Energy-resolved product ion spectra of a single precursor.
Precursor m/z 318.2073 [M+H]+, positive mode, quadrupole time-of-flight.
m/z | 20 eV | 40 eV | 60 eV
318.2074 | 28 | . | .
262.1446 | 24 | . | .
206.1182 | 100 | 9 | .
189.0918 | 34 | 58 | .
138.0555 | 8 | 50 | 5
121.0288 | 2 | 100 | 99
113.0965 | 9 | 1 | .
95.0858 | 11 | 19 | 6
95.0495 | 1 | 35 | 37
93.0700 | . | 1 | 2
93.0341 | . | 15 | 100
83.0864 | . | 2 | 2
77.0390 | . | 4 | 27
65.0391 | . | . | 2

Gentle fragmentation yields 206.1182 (C12H16NO2+) as the main ion, while stronger fragmentation makes 93.0341 (C6H5O+) the main ion.
Question: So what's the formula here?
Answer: C19H27NO3
Question: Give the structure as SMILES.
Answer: CC1(C)CC(NC(=O)c2cccc(OC3CCCC3)c2)CCO1
